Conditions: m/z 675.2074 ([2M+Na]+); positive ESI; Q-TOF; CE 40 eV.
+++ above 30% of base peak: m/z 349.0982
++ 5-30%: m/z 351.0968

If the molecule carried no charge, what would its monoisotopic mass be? 326.1089. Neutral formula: C18H18N2O2S. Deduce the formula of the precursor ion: C36H36N4NaO4S2+. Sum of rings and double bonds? 11.
